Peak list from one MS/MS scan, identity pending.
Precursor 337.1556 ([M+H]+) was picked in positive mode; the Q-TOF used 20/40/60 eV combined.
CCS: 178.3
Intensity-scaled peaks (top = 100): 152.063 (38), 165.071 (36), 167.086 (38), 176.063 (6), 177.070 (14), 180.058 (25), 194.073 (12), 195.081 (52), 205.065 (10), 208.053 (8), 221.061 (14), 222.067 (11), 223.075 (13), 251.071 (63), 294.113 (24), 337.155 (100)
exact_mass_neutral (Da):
336.1474
PRECURSOR_FORMULA:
C20H21N2O3+
Fragment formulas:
251.071 C16H11O3+; 195.081 C14H11O+; 167.086 C13H11+
Q: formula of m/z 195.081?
C14H11O+
What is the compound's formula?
C20H20N2O3
Best-matching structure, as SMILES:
COc1ccccc1-c1cccc2cc(C(=O)N3CCNCC3)oc12
